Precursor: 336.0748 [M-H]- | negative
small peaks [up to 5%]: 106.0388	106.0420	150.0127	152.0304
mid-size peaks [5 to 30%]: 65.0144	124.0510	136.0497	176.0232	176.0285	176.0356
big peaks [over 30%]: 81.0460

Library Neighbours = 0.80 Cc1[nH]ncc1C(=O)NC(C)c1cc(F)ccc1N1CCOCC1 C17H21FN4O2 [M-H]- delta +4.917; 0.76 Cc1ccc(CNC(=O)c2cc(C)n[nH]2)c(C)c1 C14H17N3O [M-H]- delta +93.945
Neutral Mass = 337.0829
Formula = C15H16ClN3O4
Smiles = Cc1[nH]nc(C(=O)NCC(OC)c2cccc(Cl)c2)c1C(=O)O
Name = 3-{[2-(3-chlorophenyl)-2-methoxyethyl]carbamoyl}-5-methyl-1H-pyrazole-4-carboxylic acid
Instrument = Bruker timsTOF Pro 2
Collision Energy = 60 eV
Ccs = 179.6
